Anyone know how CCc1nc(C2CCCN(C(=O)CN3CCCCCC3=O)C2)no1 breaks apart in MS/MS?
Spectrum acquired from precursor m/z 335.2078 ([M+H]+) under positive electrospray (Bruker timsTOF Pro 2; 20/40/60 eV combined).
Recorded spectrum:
98.097	63	C6H12N+
126.092	82	C7H12NO+
154.087	100	C8H12NO2+
182.130	16	C9H16N3O+
CCS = 178.7
